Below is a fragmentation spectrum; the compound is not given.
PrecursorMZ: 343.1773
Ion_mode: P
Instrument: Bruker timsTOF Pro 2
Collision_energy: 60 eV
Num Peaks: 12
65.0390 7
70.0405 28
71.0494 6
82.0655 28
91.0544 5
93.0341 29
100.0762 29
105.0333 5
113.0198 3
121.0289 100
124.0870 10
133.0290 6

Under [M+H]+, neutral M equals 343.1773 - 1.0073 = 342.1700 Da.
46 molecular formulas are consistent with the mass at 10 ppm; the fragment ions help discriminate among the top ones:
C11H22N10OS +0.4 ppm, 100%
C18H22N4O3 +2.4 ppm, 99%
C13H23ClN8O +4.9 ppm, 100%
C12H23N8O2P +5.5 ppm, 100%
C11H19FN10O2 +6.9 ppm, 100%
Rather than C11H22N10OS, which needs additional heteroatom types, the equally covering C18H22N4O3 is selected (+2.4 ppm, RDBE 10).
Observed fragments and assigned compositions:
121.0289 C7H5O2+, loss of C11H18N4O
100.0762 C5H10NO+, loss of C13H13N3O2
93.0341 C6H5O+, loss of C12H18N4O2
82.0655 C5H8N+, loss of C13H15N3O3
70.0405 C2H4N3+, loss of C16H19NO3
Fragment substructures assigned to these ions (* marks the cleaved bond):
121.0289 *Oc1ccccc1C(*)=O
100.0762 *CC1(O)CCN(*)C1
93.0341 *Oc1ccccc1*
70.0405 *n1ccnn1
Identified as O=C(c1ccccc1OCC1CC1)N1CCC(O)(Cn2ccnn2)C1 (molecular formula C18H22N4O3).
